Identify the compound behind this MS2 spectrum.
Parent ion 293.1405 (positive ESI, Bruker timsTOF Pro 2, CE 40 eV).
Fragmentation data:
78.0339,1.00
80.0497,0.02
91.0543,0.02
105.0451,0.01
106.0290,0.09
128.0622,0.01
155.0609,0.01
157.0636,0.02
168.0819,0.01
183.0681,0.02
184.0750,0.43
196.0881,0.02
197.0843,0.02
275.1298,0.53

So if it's [M+H]+, the molecule itself is 293.1405 - 1.0073 = 292.1332 Da.
The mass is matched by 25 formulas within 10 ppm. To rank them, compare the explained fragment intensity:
C14H17FN4O2 -1.1 ppm, 100%
C17H16N4O +2.8 ppm, 100%
C15H21N2O2P -2.9 ppm, 100%
C14H20N4OS -8.8 ppm, 99%
Fragment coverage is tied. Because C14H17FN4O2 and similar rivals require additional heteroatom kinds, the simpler C17H16N4O is chosen (+2.8 ppm; RDBE 12).
Annotated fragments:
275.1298 C17H15N4+, loss of water (H2O)
106.0290 C6H4NO+, loss of C11H13N3
78.0339 C5H4N+, loss of C12H13N3O
Fragment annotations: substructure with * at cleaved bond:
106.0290 *C(=O)c1ccccn1
78.0339 *c1ccccn1
Result: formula C17H16N4O, SMILES O=C(Nc1cc(CCc2ccccc2)n[nH]1)c1ccccn1
